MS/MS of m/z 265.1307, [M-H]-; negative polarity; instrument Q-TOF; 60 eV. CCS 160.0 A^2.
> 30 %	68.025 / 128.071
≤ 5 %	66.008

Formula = C12H18N4O3
Fragments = 128.071 C6H10NO2-, 68.025 C2H2N3-
Smiles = O=C(O)C1CCCCN1C(=O)CCCn1cncn1
Name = 1-[4-(1H-1,2,4-triazol-1-yl)butanoyl]piperidine-2-carboxylic acid
